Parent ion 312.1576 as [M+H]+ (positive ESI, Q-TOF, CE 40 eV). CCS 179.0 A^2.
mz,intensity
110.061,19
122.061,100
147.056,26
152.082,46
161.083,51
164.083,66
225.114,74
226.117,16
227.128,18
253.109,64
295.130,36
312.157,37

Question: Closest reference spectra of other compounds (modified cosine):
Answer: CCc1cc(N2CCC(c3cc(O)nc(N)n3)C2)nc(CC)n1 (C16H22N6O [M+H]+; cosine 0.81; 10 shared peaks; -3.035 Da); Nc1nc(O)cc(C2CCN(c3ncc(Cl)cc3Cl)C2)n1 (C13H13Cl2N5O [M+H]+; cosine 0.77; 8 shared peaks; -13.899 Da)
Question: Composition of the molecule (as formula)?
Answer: C15H17N7O
Question: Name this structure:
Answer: 6-[3-(2-amino-6-hydroxypyrimidin-4-yl)pyrrolidin-1-yl]-2-ethylpyrimidine-4-carbonitrile
Question: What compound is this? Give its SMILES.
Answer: CCc1nc(C#N)cc(N2CCC(c3cc(O)nc(N)n3)C2)n1
